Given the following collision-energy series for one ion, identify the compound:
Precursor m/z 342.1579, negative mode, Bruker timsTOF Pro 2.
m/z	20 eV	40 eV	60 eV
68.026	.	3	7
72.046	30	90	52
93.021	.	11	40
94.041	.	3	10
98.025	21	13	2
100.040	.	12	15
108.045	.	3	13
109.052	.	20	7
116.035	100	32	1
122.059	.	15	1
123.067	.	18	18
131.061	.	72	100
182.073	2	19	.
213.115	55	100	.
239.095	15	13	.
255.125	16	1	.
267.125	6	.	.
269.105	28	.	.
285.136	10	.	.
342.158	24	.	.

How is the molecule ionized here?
[M-H]-
Annotated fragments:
285.136 C15H17N4O2-, 269.105 C14H13N4O2-, 255.125 C14H15N4O-, 239.095 C13H11N4O-, 213.115 C12H13N4-, 182.073 C11H8N3-, 123.067 C5H7N4-, 108.045 C6H6NO-
Assigned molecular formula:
C17H21N5O3
Predicted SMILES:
CNC(=O)CC(=O)N1CCOCC1c1ncnn1Cc1ccccc1
